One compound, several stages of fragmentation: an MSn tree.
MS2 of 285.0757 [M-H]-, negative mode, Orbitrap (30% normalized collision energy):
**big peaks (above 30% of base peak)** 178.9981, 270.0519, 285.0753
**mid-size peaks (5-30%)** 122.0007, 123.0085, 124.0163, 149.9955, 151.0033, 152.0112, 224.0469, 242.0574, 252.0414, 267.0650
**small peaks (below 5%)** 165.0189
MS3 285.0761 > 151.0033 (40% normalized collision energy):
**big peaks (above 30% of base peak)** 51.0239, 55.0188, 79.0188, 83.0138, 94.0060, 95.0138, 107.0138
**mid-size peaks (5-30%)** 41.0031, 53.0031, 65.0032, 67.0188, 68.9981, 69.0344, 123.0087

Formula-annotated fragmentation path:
C16H13O5- -(C9H10O)-> C7H3O4-
What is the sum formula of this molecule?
C16H14O5
Compound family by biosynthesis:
Shikimates and Phenylpropanoids; Flavonoids; Dihydroflavonols
Candidate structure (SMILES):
COc1cc2c(cc1O)OC(c1ccccc1)C(O)C2=O
Substance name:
7-Hydroxy-6-methoxydihydroflavonol
